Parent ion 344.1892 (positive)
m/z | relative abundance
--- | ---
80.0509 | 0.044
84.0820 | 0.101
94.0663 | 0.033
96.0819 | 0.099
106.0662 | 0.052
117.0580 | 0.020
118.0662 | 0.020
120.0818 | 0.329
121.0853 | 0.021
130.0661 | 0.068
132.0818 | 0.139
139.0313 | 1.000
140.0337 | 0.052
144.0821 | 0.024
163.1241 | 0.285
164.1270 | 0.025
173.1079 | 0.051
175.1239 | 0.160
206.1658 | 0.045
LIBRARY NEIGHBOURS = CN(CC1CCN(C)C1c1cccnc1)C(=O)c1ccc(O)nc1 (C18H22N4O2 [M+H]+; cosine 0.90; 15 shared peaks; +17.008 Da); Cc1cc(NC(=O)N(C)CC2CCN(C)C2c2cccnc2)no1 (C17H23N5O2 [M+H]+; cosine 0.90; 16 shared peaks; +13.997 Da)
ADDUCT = [M+H]+
CANDIDATE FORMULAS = C18H22FN5O (+3.2 ppm), C15H28F3NO2S (+7.7 ppm), C9H26ClN9O3 (-8.1 ppm); 35 CHNOPSFCl formulas within 10 ppm
FORMULA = C18H22FN5O
FRAGMENTS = 139.0313 C6H4FN2O+, 96.0819 C6H10N+, 84.0820 C5H10N+
SMILES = N1(C)CCC(CN(C)C(=O)Nc2ccncc2F)C1c1cccnc1
NAME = 1-(3-fluoropyridin-4-yl)-3-methyl-3-{[(2R,3S)-1-methyl-2-(pyridin-3-yl)pyrrolidin-3-yl]methyl}urea
INSTRUMENT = Bruker timsTOF Pro 2
COLLISION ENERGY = 40 eV
CCS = 183.3
